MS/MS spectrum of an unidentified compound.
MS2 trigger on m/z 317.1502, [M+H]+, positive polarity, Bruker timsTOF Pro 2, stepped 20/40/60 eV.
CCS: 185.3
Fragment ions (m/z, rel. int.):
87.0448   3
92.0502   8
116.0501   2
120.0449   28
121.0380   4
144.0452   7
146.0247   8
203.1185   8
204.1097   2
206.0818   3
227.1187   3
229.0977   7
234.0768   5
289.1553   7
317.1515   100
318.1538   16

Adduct [M+H]+ -> M = 317.1502 - 1.0073 = 316.1429 Da
A 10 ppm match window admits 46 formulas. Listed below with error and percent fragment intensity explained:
C10H20N8O2S -0.2 ppm, 72%
C17H20N2O4 +1.9 ppm, 83%
C11H21N6O3P +5.2 ppm, 72%
C10H17FN8O3 +6.8 ppm, 72%
C17H20N2O4 was retained as the molecular formula: +1.9 ppm, RDBE 9, best fragment agreement.
Fragment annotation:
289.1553 C16H21N2O3+, loss of carbon monoxide (CO)
203.1185 C12H15N2O+, loss of C5H6O3
146.0247 C8H4NO2+, loss of C9H17NO2
120.0449 C7H6NO+, loss of C10H15NO3
92.0502 C6H6N+, loss of C11H15NO4
Explained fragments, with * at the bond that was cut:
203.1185 *Nc1ccc(-c2ncc(C(C)C)o2)cc1
120.0449 *C(=O)Nc1ccc(*)cc1
92.0502 *Nc1ccc(*)cc1
The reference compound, CC(C)c1cnc(-c2ccc(NC(=O)C3COCCO3)cc2)o1, has the formula C17H20N2O4.
